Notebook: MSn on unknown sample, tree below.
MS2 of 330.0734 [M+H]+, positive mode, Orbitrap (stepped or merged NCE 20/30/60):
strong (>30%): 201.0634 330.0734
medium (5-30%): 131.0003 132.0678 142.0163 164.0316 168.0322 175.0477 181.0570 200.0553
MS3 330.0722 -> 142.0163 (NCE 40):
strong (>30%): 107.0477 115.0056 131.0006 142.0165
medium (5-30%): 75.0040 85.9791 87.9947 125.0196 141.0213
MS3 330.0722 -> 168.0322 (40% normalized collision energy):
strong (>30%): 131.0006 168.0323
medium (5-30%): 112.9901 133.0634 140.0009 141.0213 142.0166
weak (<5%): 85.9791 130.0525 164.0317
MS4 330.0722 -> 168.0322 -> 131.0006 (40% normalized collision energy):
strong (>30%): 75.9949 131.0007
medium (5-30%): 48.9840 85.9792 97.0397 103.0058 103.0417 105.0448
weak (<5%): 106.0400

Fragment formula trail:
C13H12ClF3N5+ -(C8H7F3N2)-> C5H5ClN3+
C13H12ClF3N5+ -(C6H5F3N2)-> C7H7ClN3+
Predicted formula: C13H11ClF3N5
Compound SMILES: FC(F)(F)c1ccnc(N2CC(Nc3ncc(Cl)cn3)C2)c1
